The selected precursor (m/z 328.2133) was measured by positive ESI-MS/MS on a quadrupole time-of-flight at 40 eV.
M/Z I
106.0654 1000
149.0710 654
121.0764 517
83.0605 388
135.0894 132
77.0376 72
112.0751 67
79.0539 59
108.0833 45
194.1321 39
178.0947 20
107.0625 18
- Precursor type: [M+H]+
- Can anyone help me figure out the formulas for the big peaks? 149.0710 C8H9N2O+, 121.0764 C7H9N2+, 112.0751 C6H10NO+, 106.0654 C7H8N+, 83.0605 C4H7N2+, 77.0376 C6H5+
- Elemental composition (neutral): C18H25N5O
- What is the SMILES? n1ccn(C)c1C1C(CNCc2cccnc2C)CC(=O)N1CC
- What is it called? (4S,5R)-1-ethyl-5-(1-methyl-1H-imidazol-2-yl)-4-({[(2-methylpyridin-3-yl)methyl]amino}methyl)pyrrolidin-2-one
